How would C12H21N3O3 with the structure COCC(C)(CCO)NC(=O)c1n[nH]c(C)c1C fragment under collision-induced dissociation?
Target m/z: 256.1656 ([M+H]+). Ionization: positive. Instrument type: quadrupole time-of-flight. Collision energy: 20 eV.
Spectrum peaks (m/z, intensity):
85.0654, 0.18 | 99.0809, 0.09 | 122.0720, 0.05 | 123.0557, 1.00 | 140.0822, 0.53 | 224.1398, 0.23 | 238.1552, 0.10 | 256.1668, 0.04
CCS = 159.4
